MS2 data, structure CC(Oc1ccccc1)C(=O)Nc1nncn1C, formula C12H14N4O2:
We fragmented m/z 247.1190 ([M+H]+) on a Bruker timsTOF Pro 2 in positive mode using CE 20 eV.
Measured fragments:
Mass | Rel. Int. | Ion
--- | --- | ---
247.119 | 115 | C12H15N4O2+
154.085 | 63 | 
125.082 | 999 | C5H9N4+
121.065 | 40 | C8H9O+
99.067 | 51 | C3H7N4+
98.059 | 22 | 
